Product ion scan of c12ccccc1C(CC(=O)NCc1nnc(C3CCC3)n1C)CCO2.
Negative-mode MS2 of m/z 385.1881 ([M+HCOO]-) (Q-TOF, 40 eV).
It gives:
strong (>30%): 147.082 [C10H11O-]
medium (5-30%): 173.060 [C11H9O2-] 173.065 339.194
weak (<5%): 172.075
Collision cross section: 196.7
